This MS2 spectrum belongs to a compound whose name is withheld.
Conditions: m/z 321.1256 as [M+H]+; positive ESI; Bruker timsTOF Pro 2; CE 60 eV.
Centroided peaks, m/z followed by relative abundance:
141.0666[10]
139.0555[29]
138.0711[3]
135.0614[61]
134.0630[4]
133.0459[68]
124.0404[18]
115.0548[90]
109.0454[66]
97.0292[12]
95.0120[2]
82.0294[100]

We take [M+H]+, so the intact neutral weighs 321.1256 - 1.0073 = 320.1183 Da.
Filtering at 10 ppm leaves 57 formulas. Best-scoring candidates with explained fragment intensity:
C10H21N6O2PS -0.3 ppm, 100%
C16H17FN2O4 +3.4 ppm, 100%
C16H20N2O3S -3.6 ppm, 100%
C12H16N8OS +4.8 ppm, 100%
C16H17FN2O4 and C16H20N2O3S explain the fragments about equally well. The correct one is C16H17FN2O4 (+3.4 ppm, RDBE 9).
The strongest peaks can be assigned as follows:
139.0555 C8H8FO+, loss of C8H10N2O3
138.0711 C8H9FN+, loss of C8H9NO4
135.0614 C9H8F+, loss of C7H10N2O4
133.0459 C9H6F+, loss of C7H12N2O4
115.0548 C9H7+, loss of C7H11FN2O4
109.0454 C7H6F+, loss of C9H12N2O4; fluorobenzyl
Assigned: 3-[(3,5-dimethyl-1,2-oxazol-4-yl)formamido]-3-(3-fluorophenyl)butanoic acid / C16H17FN2O4 / Cc1noc(C)c1C(=O)NC(C)(CC(=O)O)c1cccc(F)c1
Closely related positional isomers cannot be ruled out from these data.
